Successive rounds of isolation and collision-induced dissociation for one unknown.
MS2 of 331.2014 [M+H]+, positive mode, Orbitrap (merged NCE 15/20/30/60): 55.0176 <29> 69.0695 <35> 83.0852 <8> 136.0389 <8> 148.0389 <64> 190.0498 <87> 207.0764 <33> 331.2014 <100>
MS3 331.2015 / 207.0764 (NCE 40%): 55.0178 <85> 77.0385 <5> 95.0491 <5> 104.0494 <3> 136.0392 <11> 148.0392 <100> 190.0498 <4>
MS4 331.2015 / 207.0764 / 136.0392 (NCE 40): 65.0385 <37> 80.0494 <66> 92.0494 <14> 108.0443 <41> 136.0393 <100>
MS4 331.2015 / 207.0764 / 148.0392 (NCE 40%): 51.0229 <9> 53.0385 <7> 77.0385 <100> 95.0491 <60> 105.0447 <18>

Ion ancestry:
C19H27N2O3+, minus C9H16 gives C10H11N2O3+, minus C3H5NO gives C7H6NO2+
C19H27N2O3+, minus C9H16 gives C10H11N2O3+, minus C2H5NO gives C8H6NO2+
Assigned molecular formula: C19H26N2O3. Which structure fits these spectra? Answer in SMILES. CC1CC(NC(=O)CCn2c(=O)oc3ccccc32)CC(C)(C)C1.
